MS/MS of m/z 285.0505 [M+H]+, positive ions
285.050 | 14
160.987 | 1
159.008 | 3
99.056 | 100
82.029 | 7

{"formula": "C12H10F2N2O2S", "fragments": "99.056 C4H7N2O+; 82.029 C4H4NO+", "smiles": "Cc1cc(NC(=O)CSc2ccc(F)c(F)c2)on1", "instrument": "Bruker timsTOF Pro 2", "collision_energy": "20 eV", "ccs": "161.8"}
